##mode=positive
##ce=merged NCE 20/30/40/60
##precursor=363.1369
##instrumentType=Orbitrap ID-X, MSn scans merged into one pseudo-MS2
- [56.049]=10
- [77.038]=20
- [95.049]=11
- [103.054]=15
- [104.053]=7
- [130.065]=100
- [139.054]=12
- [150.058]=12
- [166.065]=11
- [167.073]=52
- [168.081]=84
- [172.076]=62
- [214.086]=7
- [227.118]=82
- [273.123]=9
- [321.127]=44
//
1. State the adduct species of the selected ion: [M+H]+
2. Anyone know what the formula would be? C18H22N2O4S
3. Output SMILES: CSCCC(NC(=O)CCn1cc(C(C)=O)c2ccccc21)C(=O)O
4. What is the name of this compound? (2S)-2-[3-(3-acetylindol-1-yl)propanoylamino]-4-methylsulfanylbutanoic acid
